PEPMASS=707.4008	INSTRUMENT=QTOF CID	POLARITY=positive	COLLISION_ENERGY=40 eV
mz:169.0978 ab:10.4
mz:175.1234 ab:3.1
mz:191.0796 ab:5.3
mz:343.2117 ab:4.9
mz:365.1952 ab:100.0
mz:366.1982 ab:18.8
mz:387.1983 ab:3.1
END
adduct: [2M+Na]+
formula: C19H26N4O2
precursor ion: C38H52N8NaO4+
groups: amide; nitrile; urea; benzene ring; pyrrolidine
smiles: CC(C)N(Cc1ccc(C#N)cc1)C(=O)NCCC(=O)N1CCCC1
name: 1-[(4-cyanophenyl)methyl]-3-[3-oxo-3-(pyrrolidin-1-yl)propyl]-1-(propan-2-yl)urea
